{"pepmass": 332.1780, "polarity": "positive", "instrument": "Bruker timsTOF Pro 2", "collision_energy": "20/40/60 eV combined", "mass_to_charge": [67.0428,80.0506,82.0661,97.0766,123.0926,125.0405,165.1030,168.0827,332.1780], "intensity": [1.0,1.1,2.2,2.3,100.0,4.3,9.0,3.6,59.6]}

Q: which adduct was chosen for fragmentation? [M+H]+. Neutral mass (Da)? 331.1696. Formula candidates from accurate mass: C8H23F2N9OS (-2.1 ppm), C18H22FN3O2 (+3.4 ppm), C12H24F3N3O4 (-3.5 ppm), C21H21N3O (+6.8 ppm); 36 CHNOPSFCl formulas within 10 ppm. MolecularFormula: C18H22FN3O2. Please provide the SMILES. Cc1n[nH]c(C)c1C(C)CC(=O)N1CCOc2c(F)cccc2C1.
